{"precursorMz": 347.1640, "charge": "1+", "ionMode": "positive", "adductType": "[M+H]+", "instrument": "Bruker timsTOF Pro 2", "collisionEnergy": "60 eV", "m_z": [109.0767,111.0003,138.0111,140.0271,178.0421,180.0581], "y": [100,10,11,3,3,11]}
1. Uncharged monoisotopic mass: 346.1560
2. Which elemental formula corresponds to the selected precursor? C18H24ClN4O+
3. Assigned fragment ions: 180.0581 C10H11ClN+; 178.0421 C10H9ClN+; 138.0111 C7H5ClN+; 111.0003 C6H4Cl+; 109.0767 C6H9N2+
4. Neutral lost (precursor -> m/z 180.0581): C8H13N3O
5. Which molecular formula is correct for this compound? C18H23ClN4O
6. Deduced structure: Cc1c(CCC(=O)NC2CCN(c3cccc(Cl)c3)C2)cnn1C
